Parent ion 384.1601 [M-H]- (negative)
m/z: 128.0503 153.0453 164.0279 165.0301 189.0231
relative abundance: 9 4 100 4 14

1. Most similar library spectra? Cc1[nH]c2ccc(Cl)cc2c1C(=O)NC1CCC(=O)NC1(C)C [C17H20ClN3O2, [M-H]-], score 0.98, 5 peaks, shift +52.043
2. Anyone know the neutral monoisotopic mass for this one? 385.1669
3. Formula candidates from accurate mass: C17H27N3O5S (+0.6 ppm), C20H24ClN5O (+1.1 ppm), C14H28FN3O6S (-2.4 ppm), C11H25FN7O5P (+9.1 ppm); 83 CHNOPSFCl formulas within 10 ppm
4. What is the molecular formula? C20H24ClN5O
5. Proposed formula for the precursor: C20H23ClN5O-
6. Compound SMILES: Cc1cc(N2CCCC(NC(=O)c3c(C)[nH]c4ccc(Cl)cc34)C2)n(C)n1
7. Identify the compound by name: 5-chloro-N-[1-(1,3-dimethyl-1H-pyrazol-5-yl)piperidin-3-yl]-2-methyl-1H-indole-3-carboxamide
8. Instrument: Bruker timsTOF Pro 2
9. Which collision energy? 60 eV
10. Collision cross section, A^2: 197.0
